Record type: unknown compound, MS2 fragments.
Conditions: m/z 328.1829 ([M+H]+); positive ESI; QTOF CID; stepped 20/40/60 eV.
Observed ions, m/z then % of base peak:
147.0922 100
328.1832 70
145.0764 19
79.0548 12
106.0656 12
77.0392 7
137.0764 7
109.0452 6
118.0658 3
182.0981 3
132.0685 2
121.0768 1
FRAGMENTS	147.0922 C9H11N2+; 145.0764 C9H9N2+; 137.0764 C9H10F+; 106.0656 C7H8N+; 79.0548 C6H7+
FORMULA	C19H22FN3O
SMILES	c1(F)cccc(C(C)(C)C(=O)NC2CCCc3nc(C)ncc32)c1
